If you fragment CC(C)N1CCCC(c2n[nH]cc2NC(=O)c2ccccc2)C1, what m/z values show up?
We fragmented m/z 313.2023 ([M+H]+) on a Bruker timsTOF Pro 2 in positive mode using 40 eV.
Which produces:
HIGH [over 30%]: 105.0341 [C7H5O+]. MID [5 to 30%]: 77.0395 [C6H5+] 112.1128 [C7H14N+] 202.0989 [C11H12N3O+] 254.1304 [C15H16N3O+] 271.1566 [C15H19N4O+] 311.1877 313.2038 [C18H25N4O+]. LOW [up to 5%]: 122.0359 [C5H4N3O+] 133.0768 [C8H9N2+] 165.1140 [C8H13N4+] 200.0824 [C11H10N3O+] 224.1190 [C14H14N3+] 236.1193 [C15H14N3+] 242.1295 [C14H16N3O+] 253.1455 [C15H17N4+].
